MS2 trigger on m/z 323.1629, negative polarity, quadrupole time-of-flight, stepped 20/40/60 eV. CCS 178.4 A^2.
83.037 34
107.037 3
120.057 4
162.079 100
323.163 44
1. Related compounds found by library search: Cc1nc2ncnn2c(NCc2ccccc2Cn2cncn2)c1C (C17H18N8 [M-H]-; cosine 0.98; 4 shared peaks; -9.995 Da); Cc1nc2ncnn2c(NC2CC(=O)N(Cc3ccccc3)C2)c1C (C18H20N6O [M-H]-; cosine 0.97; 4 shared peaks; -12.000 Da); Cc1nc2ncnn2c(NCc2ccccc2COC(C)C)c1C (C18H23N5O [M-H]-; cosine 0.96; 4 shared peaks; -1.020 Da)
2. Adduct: [M-H]-
3. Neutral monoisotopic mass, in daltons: 324.1699
4. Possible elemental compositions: C14H29O6P (0.0 ppm), C19H23F3O (+0.2 ppm), C17H20N6O (+1.0 ppm); 34 CHNOPSFCl formulas within 10 ppm
5. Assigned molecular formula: C17H20N6O
6. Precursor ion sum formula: C17H19N6O-
7. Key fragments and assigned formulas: 162.079 C7H8N5-
8. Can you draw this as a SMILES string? Cc1cccc(C(=O)NCCNc2c(C)c(C)nc3ncnn23)c1
